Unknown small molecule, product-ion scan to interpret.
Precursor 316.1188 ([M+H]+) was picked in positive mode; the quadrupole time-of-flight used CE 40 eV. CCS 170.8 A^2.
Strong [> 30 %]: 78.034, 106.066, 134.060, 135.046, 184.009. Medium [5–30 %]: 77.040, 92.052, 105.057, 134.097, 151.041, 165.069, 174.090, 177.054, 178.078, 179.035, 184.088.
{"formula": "C17H17NO5", "smiles": "COc1cccc(OCC(=O)NCc2cccc(C(=O)O)c2)c1"}
